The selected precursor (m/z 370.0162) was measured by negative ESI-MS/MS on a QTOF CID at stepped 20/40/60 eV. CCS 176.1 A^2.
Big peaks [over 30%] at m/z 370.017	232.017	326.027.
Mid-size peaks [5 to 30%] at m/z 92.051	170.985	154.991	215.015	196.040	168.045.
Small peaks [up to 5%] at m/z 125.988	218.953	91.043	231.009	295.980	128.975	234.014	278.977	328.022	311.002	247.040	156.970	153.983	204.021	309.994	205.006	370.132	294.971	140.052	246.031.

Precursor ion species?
[M-H]-
Molecular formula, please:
C15H14ClNO6S
Formula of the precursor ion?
C15H13ClNO6S-
Interpreted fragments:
326.027 C14H13ClNO4S-; 154.991 C7H4ClO2-; 92.051 C6H6N-
Mass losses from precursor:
CO2 (carbon dioxide) to 326.027
Can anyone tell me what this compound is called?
2-(4-chloro-2,5-dimethoxybenzenesulfonamido)benzoic acid
Give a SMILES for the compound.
COc1cc(S(=O)(=O)Nc2ccccc2C(=O)O)c(OC)cc1Cl
